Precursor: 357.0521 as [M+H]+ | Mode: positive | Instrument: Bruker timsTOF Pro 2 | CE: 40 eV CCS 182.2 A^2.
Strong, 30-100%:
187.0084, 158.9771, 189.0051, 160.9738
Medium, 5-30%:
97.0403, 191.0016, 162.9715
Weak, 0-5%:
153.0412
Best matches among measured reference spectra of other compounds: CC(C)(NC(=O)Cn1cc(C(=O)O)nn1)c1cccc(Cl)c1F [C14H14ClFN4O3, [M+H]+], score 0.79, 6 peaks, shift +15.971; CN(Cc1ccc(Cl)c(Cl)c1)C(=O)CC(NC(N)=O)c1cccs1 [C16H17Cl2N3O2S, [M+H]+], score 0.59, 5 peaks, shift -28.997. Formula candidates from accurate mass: C14H14Cl2N4O3 (+1.5 ppm), C10H6F6N6O2 (-2.3 ppm), C10H6F2N8O5 (+5.3 ppm); 163 CHNOPSFCl formulas within 10 ppm. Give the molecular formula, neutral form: C14H14Cl2N4O3. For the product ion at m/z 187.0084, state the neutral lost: C5H6N4O3. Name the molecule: 1-({[2-(3,4-dichlorophenyl)propan-2-yl]carbamoyl}methyl)-1H-1,2,3-triazole-4-carboxylic acid. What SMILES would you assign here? CC(C)(NC(=O)Cn1cc(C(=O)O)nn1)c1ccc(Cl)c(Cl)c1.
